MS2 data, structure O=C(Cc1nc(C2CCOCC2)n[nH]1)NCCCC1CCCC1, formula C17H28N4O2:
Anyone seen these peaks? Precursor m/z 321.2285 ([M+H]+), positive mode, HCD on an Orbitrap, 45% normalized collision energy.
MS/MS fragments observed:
**tall (>30%)** 69.0697	135.0804	194.0928
**medium (5-30%)** 122.0713	128.1434	166.0978	184.1084	193.1088
